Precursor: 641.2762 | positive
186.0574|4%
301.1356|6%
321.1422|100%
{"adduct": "[2M+H]+", "neutral_mass": "320.1336", "formula": "C17H18F2N2O2", "instrument": "Bruker timsTOF Pro 2", "collision_energy": "40 eV", "ccs": "243.7"}
